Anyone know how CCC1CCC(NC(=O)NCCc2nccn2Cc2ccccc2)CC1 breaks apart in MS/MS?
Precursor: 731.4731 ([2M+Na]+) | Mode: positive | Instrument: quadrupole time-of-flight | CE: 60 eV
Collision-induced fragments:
# MAJOR [>30%]
377.2308 [C21H30N4NaO+]
# MODERATE [5-30%]
224.1063; 224.1167 [C12H15N3Na+]; 250.0950 [C13H13N3NaO+]
CCS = 283.5
